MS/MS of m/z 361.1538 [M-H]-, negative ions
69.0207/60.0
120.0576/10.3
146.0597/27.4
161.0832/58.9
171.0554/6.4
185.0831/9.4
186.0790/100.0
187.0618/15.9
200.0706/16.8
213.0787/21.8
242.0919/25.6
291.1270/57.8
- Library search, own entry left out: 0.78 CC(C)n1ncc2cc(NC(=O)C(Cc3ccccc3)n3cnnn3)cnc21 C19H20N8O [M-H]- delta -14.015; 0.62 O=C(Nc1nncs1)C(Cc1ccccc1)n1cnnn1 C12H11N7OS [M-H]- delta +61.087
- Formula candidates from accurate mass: C18H18N8O (+2.0 ppm), C13H27FO10 (+6.2 ppm), C20H27ClN2S (+7.5 ppm); 75 CHNOPSFCl formulas within 10 ppm
- Chemical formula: C18H18N8O
- Assign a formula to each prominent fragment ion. 291.1270 C17H15N4O-; 213.0787 C11H9N4O-; 187.0618 C9H7N4O-; 186.0790 C9H8N5-; 185.0831 C10H9N4-; 161.0832 C8H9N4-; 146.0597 C9H8NO-; 69.0207 CHN4-
- RDBE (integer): 14
- Structure, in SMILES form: Cc1nn(C)c2ncc(NC(=O)C(Cc3ccccc3)n3cnnn3)cc12
- Substance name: N-{1,3-dimethyl-1H-pyrazolo[3,4-b]pyridin-5-yl}-3-phenyl-2-(1H-1,2,3,4-tetrazol-1-yl)propanamide
- Which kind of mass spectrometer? Bruker timsTOF Pro 2
- Which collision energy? 40 eV
- CCS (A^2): 189.9
